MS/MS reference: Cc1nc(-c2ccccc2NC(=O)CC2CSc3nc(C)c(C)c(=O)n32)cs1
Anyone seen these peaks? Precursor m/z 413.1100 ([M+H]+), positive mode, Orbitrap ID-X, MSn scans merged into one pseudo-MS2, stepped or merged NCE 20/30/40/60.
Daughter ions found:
53.0385=4 54.0338=35 55.0542=12 69.0082=4 82.0287=7 98.0058=8 108.0807=5 136.0756=73 140.0164=6 154.0650=3 162.0787=13 181.0430=5 195.0586=62 223.0536=100 229.0795=6 257.0743=18
